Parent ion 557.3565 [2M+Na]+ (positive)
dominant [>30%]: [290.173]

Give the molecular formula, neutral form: C15H25NO3
Peak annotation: 290.173 C15H25NNaO3+
MS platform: Bruker timsTOF Pro 2
Energy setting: 60 eV
Collision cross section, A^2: 239.5
